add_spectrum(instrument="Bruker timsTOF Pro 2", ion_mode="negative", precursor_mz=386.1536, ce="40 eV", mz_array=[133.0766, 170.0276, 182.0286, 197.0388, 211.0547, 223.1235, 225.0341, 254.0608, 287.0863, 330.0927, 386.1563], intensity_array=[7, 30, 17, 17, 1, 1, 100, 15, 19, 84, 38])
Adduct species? [M-H]-. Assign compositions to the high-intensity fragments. 330.0927 C16H16N3O3S-, 225.0341 C9H9N2O3S-, 170.0276 C7H8NO2S-. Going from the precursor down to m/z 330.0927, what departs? C4H8. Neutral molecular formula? C20H25N3O3S. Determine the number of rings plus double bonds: 10. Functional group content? sulfonamide; urea; benzene ring. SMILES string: Cc1cc(S(N)(=O)=O)ccc1CNC(=O)N1CC(C)(C)C1c1ccccc1.
